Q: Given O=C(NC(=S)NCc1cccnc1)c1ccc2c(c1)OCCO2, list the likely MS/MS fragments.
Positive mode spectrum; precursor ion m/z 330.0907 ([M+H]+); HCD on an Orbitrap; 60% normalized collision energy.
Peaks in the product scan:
  93.0569 1.00
  109.0756 0.04
  137.0593 0.08
  151.0320 0.45
  163.0385 0.07
